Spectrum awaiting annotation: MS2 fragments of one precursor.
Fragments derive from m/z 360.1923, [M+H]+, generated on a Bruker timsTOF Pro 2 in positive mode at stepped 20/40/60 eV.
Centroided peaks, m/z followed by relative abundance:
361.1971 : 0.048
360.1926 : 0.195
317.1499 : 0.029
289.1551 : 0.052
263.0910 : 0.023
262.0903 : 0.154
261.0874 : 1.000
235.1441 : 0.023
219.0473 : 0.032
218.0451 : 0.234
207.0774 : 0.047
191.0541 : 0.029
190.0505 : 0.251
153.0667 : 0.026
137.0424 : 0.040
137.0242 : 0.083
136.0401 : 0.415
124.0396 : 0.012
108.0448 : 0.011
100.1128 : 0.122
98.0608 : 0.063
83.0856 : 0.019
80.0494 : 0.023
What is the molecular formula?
C19H25N3O4
Molecular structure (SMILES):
CN1CC(C(=O)Nc2ccc(C(=O)NC3CCCCC3)c(O)c2)CC1=O
